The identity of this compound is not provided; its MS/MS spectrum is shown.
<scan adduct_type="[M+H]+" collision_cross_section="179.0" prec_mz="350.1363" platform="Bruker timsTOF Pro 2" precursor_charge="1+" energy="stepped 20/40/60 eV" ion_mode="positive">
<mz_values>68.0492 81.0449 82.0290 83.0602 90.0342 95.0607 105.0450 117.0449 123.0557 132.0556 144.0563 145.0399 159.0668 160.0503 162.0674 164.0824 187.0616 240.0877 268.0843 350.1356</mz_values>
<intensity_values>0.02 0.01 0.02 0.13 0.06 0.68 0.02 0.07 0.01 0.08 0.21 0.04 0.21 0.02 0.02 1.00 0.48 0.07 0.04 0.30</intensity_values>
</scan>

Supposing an [M+H]+ ion, M works out to 350.1363 - 1.0073 = 349.1290 Da.
Taking C17H15N7O2 from the 70 candidates at 10 ppm (+0.9 ppm error, RDBE 14).
So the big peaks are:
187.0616 C9H7N4O+, loss of C8H9N3O
164.0824 C8H10N3O+, loss of C9H6N4O
159.0668 C8H7N4+, loss of C9H9N3O2
144.0563 C8H6N3+, loss of C9H10N4O2
132.0556 C7H6N3+, loss of C10H10N4O2
95.0607 C5H7N2+, loss of C12H9N5O2
83.0602 C4H7N2+, loss of C13H9N5O2
Conclusion: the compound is o1nc(C(=O)Nc2cccc(-c3nnc[nH]3)c2)cc1Cn1cc(C)cn1, formula C17H15N7O2.
